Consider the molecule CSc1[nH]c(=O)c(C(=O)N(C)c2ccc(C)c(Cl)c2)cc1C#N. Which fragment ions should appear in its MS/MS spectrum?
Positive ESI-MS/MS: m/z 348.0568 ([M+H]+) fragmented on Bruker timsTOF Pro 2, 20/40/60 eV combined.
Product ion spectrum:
193.0072 100
145.0041 46
156.0584 16
117.0093 10
89.0137 9
141.0347 5
125.0177 5
110.0068 3
348.0562 3
